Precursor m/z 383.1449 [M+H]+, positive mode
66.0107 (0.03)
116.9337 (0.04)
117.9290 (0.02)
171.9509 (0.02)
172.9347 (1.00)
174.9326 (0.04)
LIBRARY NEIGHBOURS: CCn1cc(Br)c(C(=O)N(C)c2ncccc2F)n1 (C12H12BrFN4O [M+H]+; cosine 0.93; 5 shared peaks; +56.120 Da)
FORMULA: C17H27BrN4O
GROUPS: amide, nitrile, pyrazole, aryl bromide
SMILES: CCC(CC)CN(CCC#N)C(=O)c1nn(C(C)(C)C)cc1Br
INSTRUMENT: Bruker timsTOF Pro 2
COLLISION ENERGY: 60 eV
CCS: 184.0
